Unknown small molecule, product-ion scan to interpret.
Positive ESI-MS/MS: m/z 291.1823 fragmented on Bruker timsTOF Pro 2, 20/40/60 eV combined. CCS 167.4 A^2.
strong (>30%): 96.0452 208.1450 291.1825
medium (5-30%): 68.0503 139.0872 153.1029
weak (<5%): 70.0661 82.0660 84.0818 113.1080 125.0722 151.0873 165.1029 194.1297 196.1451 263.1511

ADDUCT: [M+H]+
FORMULA: C15H22N4O2
SMILES: Cc1cc(CN2CCCN(Cc3cc(C)no3)CC2)on1
